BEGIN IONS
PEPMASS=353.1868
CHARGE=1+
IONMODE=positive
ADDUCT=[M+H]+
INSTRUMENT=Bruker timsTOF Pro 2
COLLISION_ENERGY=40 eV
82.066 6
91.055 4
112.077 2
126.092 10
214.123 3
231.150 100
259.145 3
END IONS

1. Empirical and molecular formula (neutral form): C21H24N2O3
2. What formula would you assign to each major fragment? 231.150 C14H19N2O+; 214.123 C14H16NO+; 126.092 C7H12NO+; 91.055 C7H7+; 82.066 C5H8N+
3. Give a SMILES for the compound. NC(=O)CC1CCN(C(=O)C(Oc2ccccc2)c2ccccc2)CC1
